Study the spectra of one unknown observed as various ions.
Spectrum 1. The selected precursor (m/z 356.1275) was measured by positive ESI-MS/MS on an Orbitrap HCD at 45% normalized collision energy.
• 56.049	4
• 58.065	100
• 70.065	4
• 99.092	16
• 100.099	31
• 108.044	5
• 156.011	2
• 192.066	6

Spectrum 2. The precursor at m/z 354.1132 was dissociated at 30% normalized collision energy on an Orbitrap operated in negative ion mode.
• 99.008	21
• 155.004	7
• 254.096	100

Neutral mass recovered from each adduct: 355.1202 from 356.1275 as [M+H]+; 355.1205 from 354.1132 as [M-H]-.
{"formula": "C15H21N3O5S", "fragments": "from the [M-H]- precursor, 254.096 C11H16N3O2S-, 155.004 C6H5NO2S-, 99.008 C4H3O3-", "smiles": "c1cc(NC(=O)CCC(=O)O)ccc1S(=O)(=O)N1CCN(C)CC1"}
